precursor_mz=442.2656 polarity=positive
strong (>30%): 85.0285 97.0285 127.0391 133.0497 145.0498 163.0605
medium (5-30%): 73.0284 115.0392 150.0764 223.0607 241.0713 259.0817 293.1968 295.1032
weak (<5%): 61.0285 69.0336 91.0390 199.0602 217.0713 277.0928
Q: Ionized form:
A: [M+NH4]+
Q: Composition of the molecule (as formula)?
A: C19H36O10
Q: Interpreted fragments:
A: 145.0498 C6H9O4+, 133.0497 C5H9O4+, 85.0285 C4H5O2+
Q: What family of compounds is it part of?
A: Fatty Acyls / Fatty acyl glycosides
Q: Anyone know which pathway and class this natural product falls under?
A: Fatty acids / Fatty acyl glycosides / Fatty acyl glycosides of mono- and disaccharides
Q: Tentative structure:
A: CCCCCCCCOC1OC(COC2OCC(O)C(O)C2O)C(O)C(O)C1O
Q: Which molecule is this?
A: (2R,3R,4S,5S,6R)-2-octoxy-6-[[(2S,3R,4S,5R)-3,4,5-trihydroxyoxan-2-yl]oxymethyl]oxane-3,4,5-triol
Q: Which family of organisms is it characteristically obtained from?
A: Crassulaceae
Q: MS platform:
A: Orbitrap ID-X
Q: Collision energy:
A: NCE 20%
